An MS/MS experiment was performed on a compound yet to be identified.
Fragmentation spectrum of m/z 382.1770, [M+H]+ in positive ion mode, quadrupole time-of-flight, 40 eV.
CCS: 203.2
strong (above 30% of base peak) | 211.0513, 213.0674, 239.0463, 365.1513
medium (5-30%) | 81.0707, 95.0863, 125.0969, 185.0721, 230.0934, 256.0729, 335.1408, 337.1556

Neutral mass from [M+H]+: 382.1770 - 1.0073 = 381.1697 Da.
My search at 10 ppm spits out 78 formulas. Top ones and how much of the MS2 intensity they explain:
C19H28NO5P -2.1 ppm, 96%
C21H23N3O4 +2.3 ppm, 100%
C11H21F2N9O4 +3.3 ppm, 96%
C17H27F3NO3P +4.4 ppm, 100%
Coverage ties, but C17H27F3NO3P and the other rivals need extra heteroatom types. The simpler C21H23N3O4 is right (+2.3 ppm; RDBE 12).
MS2 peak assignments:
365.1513 C21H21N2O4+, loss of ammonia (H3N)
335.1408 C20H19N2O3+, loss of CH5NO
239.0463 C13H7N2O3+, loss of C8H17NO
213.0674 C12H9N2O2+, loss of C9H15NO2
211.0513 C12H7N2O2+, loss of C9H17NO2
Structural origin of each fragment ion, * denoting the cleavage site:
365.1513 *C(=O)c1cccc(Oc2ccc(NC(=O)C3(C4CC4)CCOCC3)cn2)c1
335.1408 *c1cccc(Oc2ccc(NC(=O)C3(C4CC4)CCOCC3)cn2)c1
239.0463 *C(=O)Nc1ccc(Oc2cccc(C(*)=O)c2)nc1
213.0674 *c1ccc(Oc2cccc(C(N)=O)c2)nc1
Taken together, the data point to NC(=O)c1cccc(Oc2ccc(NC(=O)C3(C4CC4)CCOCC3)cn2)c1 (C21H23N3O4).
